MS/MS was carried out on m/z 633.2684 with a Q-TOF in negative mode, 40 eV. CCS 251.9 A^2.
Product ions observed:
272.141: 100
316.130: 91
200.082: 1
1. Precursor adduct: [2M-H]-
2. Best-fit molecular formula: C16H19N3O4
3. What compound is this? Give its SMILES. COc1cc(NC(=O)c2cn(C(C)C)nc2C)ccc1C(=O)O
